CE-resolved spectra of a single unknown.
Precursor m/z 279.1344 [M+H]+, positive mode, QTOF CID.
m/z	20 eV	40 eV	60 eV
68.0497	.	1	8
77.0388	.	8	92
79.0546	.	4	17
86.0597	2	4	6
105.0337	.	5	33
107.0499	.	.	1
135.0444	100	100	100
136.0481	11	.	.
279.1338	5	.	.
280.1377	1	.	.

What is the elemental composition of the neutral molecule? C14H18N2O4
Report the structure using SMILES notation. CN(Cc1ccc2c(c1)OCO2)C(=O)C1CC(O)CN1
